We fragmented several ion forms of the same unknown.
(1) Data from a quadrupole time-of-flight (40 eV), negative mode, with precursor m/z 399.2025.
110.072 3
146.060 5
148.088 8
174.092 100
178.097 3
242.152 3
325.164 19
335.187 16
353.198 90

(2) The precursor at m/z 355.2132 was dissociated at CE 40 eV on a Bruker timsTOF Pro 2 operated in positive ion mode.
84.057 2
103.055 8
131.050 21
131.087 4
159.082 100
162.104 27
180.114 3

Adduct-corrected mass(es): 354.2043 from 399.2025 as [M+HCOO]-, 354.2059 from 355.2132 as [M+H]+.
Formula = C20H26N4O2
Fragments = from the [M+HCOO]- precursor, 353.198 C20H25N4O2-, 335.187 C20H23N4O-, 174.092 C11H12NO-, 148.088 C8H10N3-, 146.060 C9H8NO-
Smiles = Cn1cnnc1C1CC(O)C(CNC(=O)c2cccc(C3CCC3)c2)C1
